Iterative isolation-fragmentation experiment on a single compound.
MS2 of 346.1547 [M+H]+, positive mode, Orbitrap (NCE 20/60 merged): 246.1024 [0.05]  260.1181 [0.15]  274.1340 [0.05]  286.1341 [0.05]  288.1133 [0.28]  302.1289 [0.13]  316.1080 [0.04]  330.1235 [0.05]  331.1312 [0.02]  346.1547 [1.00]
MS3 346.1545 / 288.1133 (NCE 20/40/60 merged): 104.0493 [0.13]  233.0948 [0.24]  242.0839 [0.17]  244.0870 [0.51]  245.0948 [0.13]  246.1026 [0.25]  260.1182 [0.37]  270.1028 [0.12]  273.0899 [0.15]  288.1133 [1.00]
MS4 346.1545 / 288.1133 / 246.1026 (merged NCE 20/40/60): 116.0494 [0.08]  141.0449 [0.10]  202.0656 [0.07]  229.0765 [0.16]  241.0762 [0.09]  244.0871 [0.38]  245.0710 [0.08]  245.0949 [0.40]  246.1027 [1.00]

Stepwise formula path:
C21H20N3O2+, minus C3H6O gives C18H14N3O+
formula	C21H19N3O2
smiles	c1ccccc1-c1nc(N)c(C#N)c(-c2ccc(O)c(OC)c2)c1CC
